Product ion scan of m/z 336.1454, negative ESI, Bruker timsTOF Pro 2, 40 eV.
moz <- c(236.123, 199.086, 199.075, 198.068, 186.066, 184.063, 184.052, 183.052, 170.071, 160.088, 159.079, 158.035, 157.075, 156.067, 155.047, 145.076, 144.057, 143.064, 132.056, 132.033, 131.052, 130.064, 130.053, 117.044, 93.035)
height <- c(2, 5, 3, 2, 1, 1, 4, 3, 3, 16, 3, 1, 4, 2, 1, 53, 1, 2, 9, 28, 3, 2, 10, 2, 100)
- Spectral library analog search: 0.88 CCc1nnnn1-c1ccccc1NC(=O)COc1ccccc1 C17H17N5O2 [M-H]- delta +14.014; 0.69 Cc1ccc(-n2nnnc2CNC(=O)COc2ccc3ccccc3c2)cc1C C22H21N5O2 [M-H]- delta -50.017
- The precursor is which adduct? [M-H]-
- what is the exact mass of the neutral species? 337.1539
- Formulas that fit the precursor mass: C17H23NO6 (+0.4 ppm), C15H23ClF3N3 (-1.7 ppm), C18H19N5O2 (-3.6 ppm), C17H24ClN3O2 (-9.0 ppm); 37 CHNOPSFCl formulas within 10 ppm
- Which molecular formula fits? C18H19N5O2
- Structure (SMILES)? CCc1nnnn1-c1ccccc1NC(=O)C(C)Oc1ccccc1
